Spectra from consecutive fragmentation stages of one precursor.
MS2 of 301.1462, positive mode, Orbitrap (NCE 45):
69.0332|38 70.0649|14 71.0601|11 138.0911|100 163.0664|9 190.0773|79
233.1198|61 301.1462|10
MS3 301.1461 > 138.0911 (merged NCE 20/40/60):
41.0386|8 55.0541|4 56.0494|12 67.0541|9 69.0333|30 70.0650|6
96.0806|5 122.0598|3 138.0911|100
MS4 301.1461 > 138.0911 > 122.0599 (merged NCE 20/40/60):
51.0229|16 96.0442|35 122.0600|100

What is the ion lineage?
C16H18FN4O+ -(C8H6FN3)-> C8H12NO+ -(CH4)-> C7H8NO+
{"adduct": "[M+H]+", "formula": "C16H17FN4O", "name": "4-(4-cyclopropanecarbonylpiperazin-1-yl)-6-fluoroquinazoline", "smiles": "c12ccc(F)cc1c(N1CCN(C(=O)C3CC3)CC1)ncn2"}
